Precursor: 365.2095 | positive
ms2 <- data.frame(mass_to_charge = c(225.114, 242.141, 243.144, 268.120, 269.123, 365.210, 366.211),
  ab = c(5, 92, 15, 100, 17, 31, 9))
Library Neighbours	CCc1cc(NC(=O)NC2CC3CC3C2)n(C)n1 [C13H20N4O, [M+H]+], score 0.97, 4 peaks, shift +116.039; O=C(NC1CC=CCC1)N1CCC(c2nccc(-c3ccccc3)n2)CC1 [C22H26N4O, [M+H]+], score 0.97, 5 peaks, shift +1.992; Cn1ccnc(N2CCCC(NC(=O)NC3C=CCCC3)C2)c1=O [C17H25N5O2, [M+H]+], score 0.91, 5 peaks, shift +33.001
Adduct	[M+H]+
Formula	C20H24N6O
Fragments	268.120 C14H14N5O+; 242.141 C13H16N5+; 225.114 C13H13N4+
Smiles	O=C(NC1CC=CCC1)N1CCC(c2nccc(-c3cncnc3)n2)CC1
Instrument	Bruker timsTOF Pro 2
Collision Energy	20 eV
Ccs	194.3
